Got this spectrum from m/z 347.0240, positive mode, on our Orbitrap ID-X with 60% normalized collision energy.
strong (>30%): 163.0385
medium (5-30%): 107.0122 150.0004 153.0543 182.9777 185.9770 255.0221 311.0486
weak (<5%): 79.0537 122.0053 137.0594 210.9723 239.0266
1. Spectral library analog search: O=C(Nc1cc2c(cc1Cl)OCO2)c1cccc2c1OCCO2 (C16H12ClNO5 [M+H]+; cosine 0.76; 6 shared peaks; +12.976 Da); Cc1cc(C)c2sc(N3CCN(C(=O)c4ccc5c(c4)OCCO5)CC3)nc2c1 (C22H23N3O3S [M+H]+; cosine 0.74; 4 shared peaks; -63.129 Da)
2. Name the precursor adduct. [M+H]+
3. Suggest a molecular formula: C16H11ClN2O3S
4. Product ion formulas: 311.0486 C16H11N2O3S+, 255.0221 C13H7N2O2S+, 182.9777 C7H4ClN2S+, 163.0385 C9H7O3+, 107.0122 C6H3O2+
5. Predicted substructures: amide; benzene ring; thiazole; aryl chloride
6. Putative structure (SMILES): O=C(Nc1ccc(Cl)c2ncsc12)c1ccc2c(c1)OCCO2
